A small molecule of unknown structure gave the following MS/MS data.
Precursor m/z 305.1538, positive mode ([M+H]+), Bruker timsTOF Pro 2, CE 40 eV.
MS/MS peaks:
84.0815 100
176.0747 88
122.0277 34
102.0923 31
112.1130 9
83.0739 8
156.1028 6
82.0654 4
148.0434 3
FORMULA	C13H24N2O4S
SMILES	CCS(=O)(=O)N1CCCC(C(=O)N2CC(C(C)O)C2)C1
